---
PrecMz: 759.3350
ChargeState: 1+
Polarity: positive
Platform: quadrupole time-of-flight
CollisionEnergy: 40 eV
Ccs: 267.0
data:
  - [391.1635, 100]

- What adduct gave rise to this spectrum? [2M+Na]+
- Determine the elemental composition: C21H24N2O4
